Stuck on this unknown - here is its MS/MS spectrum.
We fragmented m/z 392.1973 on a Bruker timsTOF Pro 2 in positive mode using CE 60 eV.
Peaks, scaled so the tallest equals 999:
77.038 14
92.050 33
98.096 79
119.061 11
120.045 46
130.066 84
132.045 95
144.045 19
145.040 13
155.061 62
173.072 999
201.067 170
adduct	[M+H]+
formula	C23H25N3O3
smiles	O=C(CCc1nc2ccccc2c(=O)[nH]1)N1CCC(COc2ccccc2)CC1
